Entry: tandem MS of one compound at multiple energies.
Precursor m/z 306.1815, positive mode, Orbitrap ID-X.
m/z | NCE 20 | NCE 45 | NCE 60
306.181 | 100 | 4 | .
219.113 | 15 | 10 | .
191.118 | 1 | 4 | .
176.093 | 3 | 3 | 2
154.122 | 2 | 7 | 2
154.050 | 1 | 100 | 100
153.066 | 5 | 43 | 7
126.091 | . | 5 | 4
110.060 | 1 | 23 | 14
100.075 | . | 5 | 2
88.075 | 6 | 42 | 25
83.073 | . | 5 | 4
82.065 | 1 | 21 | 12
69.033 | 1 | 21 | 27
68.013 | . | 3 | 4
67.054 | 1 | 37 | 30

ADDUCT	[M+H]+
FORMULA	C16H23N3O3
SMILES	O=C(NCC1(N2CCOCC2)CCC1)c1cc(C2CC2)on1
